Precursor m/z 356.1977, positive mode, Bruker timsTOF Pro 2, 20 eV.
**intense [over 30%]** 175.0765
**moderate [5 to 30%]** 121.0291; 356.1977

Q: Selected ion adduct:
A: [M+H]+
Q: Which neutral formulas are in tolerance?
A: C20H25N3O3 (+2.3 ppm), C16H29F3NO2P (+4.6 ppm), C18H22FN7 (-4.6 ppm), C15H23F2N7O (-7.9 ppm); 43 CHNOPSFCl formulas within 10 ppm
Q: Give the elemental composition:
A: C20H25N3O3
Q: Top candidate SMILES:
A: Cc1nnc(C2CCCN(C(=O)c3ccc(OC4CCC4)cc3)C2C)o1
